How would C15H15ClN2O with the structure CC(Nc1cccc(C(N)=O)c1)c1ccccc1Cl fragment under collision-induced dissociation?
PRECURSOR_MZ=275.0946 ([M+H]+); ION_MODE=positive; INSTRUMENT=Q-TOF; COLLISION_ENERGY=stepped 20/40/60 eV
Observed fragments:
[275.094, 27]  [232.089, 18]  [163.087, 15]  [139.032, 95]  [137.072, 42]  [120.081, 13]  [103.055, 100]  [94.065, 74]  [77.039, 68]
